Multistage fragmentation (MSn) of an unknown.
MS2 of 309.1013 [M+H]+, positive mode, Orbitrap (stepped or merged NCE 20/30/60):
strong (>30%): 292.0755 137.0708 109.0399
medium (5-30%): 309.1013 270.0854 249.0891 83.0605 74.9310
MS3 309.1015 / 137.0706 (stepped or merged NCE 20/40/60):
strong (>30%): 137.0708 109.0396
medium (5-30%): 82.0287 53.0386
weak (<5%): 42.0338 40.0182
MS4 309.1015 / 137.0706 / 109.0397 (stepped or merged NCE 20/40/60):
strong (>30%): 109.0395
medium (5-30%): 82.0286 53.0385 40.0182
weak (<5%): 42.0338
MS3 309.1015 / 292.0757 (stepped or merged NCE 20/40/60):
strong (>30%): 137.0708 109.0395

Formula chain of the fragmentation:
C13H17N4O3S+, minus C6H8N2O2S gives C7H9N2O+, minus C2H4 gives C5H5N2O+
C13H17N4O3S+, minus H3N gives C13H14N3O3S+
{"formula": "C13H16N4O3S", "smiles": "CCn1ncc(C(=O)Nc2ccc(S(N)(=O)=O)cc2)c1C"}
